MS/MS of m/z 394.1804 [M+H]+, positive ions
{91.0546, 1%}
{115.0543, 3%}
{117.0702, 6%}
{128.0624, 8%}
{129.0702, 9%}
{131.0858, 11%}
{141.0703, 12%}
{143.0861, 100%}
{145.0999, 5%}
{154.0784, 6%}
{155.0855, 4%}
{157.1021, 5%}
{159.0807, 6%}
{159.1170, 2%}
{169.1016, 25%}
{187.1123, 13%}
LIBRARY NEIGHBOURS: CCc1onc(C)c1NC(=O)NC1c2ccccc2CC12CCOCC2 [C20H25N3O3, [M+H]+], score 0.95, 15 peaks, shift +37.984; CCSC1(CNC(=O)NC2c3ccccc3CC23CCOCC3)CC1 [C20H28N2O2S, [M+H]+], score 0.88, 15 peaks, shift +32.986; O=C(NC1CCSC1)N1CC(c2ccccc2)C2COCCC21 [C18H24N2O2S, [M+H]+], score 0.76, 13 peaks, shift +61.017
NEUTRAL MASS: 393.1722
FORMULA: C19H27N3O4S
FRAGMENTS: 187.1123 C13H15O+; 169.1016 C13H13+; 143.0861 C11H11+
NAME: N-{1,3-dihydrospiro[indene-2,4'-oxan]-3-yl}-1-sulfamoylpiperidine-4-carboxamide
SMILES: NS(=O)(=O)N1CCC(C(=O)NC2c3ccccc3CC23CCOCC3)CC1
INSTRUMENT: Bruker timsTOF Pro 2
COLLISION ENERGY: 40 eV
CCS: 185.1
